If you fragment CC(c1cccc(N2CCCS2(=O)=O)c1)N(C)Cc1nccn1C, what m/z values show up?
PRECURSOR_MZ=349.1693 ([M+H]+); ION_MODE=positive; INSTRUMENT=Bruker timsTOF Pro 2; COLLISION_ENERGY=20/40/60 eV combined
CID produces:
dominant [30-100%]: 95.061 [C5H7N2+],126.103 [C6H12N3+],132.081 [C9H10N+],224.074 [C11H14NO2S+],349.170 [C17H25N4O2S+]
intermediate [5-30%]: 83.060 [C4H7N2+],117.058 [C8H7N+],158.097 [C11H12N+]
Collision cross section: 174.3
